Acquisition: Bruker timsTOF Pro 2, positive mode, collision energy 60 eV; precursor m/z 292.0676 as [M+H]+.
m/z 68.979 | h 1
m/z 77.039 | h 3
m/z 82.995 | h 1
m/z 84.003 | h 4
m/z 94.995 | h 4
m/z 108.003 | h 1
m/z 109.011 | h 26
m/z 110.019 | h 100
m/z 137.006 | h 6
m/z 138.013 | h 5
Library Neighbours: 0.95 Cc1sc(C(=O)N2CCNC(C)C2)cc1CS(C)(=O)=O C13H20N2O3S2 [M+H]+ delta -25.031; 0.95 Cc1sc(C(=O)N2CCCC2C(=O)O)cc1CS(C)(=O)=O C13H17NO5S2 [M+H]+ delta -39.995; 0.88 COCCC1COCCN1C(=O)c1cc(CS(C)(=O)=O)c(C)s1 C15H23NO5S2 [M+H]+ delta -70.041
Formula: C11H17NO4S2
Smiles: Cc1sc(C(=O)NCC(C)O)cc1CS(C)(=O)=O
